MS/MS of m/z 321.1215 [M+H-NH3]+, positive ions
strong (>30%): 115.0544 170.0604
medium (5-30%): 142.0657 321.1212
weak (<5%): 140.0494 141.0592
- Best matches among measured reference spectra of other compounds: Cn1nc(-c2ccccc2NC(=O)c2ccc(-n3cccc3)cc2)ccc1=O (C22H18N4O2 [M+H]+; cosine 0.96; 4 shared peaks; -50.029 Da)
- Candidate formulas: C19H22ClF2N (-0.3 ppm), C17H18F3N3O (+1.7 ppm), C9H17F2N9O3 (-4.4 ppm), C14H19N5O5 (+6.4 ppm), C17H24ClN3S (+8.4 ppm); 48 CHNOPSFCl formulas within 10 ppm
- Based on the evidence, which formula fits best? C17H18F3N3O
- Which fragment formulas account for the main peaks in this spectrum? 170.0604 C11H8NO+
- Which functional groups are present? amide; primary amine; benzene ring; pyridine; piperidine; trifluoromethyl
- Enter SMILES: Cc1ccc2cccc(C(=O)N3CC(N)CCC3C(F)(F)F)c2n1
- MS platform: Bruker timsTOF Pro 2
- Which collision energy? 20/40/60 eV combined
- Collision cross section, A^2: 167.2
